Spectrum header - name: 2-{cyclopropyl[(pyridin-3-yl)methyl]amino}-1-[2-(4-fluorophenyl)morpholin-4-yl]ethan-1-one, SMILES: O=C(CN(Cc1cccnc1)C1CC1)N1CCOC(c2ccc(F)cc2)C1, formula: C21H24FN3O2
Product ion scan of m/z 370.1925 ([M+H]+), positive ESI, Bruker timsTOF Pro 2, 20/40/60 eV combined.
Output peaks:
S, over 30%: [370.193 161.108 92.050]
M, 5 to 30%: [277.136 132.081 120.081 94.066 70.066]
W, up to 5%: [278.143 194.098 182.098 163.123 134.097 130.066 117.058 65.039]
Collision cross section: 190.6
